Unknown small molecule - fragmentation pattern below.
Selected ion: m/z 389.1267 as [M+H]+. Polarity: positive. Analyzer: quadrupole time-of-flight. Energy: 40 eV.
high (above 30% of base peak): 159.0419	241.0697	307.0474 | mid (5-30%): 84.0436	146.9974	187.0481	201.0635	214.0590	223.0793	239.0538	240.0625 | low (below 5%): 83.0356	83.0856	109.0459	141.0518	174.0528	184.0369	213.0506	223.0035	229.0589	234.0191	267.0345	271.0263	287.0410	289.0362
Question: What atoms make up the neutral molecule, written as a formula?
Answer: C16H19F3N4O2S
Question: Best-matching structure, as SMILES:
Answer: Cc1cc(C(F)(F)F)ccc1S(=O)(=O)Nc1ncn(C2CCCCC2)n1
